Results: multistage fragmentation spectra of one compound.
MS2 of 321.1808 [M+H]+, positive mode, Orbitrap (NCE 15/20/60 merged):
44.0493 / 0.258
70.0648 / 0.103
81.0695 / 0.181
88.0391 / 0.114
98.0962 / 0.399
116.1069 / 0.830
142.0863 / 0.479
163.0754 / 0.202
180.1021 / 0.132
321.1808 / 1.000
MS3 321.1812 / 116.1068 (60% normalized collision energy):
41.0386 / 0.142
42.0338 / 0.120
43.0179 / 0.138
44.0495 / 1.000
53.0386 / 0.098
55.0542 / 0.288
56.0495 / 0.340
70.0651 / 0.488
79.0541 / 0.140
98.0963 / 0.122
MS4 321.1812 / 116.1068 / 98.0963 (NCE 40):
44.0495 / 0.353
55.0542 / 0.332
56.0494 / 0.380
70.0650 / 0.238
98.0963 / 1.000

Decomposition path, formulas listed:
C17H25N2O4+, minus C11H11NO3 gives C6H14NO+, minus H2O gives C6H12N+
1. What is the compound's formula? C17H24N2O4
2. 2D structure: O=C(NCCc1ccc2c(c1)OCCO2)N1CCCC(CO)C1
